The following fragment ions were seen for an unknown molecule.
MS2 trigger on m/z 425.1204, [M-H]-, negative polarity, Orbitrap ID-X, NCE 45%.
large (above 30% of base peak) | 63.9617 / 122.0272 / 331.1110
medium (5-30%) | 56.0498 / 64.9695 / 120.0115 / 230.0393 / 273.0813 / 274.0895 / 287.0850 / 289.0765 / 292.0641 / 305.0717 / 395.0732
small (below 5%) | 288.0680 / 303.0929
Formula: C19H26N2O5S2
Smiles: COc1ccc(-c2ccc(S(=O)(=O)NC(C)C)cc2)c(S(=O)(=O)NC(C)C)c1
